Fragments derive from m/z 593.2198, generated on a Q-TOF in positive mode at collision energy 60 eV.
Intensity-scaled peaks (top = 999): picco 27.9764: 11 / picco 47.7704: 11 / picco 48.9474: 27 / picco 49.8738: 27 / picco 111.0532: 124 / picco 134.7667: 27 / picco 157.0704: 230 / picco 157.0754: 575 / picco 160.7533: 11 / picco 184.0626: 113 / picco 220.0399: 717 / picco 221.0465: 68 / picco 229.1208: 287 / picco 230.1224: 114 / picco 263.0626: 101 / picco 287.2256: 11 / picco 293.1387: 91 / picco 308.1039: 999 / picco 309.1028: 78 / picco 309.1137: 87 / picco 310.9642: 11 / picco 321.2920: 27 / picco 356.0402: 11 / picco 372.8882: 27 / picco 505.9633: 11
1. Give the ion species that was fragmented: [2M+Na]+
2. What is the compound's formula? C12H19N3O3S
3. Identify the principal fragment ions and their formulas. 308.1039 C12H19N3NaO3S+; 220.0399 C9H11NNaO2S+; 111.0532 C3H8N2NaO+
4. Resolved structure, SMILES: CCNC(=O)NC(C)c1ccccc1NS(C)(=O)=O
5. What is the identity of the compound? 3-ethyl-1-[1-(2-methanesulfonamidophenyl)ethyl]urea
